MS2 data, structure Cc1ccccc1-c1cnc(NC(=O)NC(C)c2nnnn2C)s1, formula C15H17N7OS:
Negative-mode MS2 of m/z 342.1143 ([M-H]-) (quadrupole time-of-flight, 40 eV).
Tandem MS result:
155.0609(16),162.0370(6) C9H8NS-,189.0495(100) C10H9N2S-,214.0439(2) C11H8N3S-
Ion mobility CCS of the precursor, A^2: 186.6
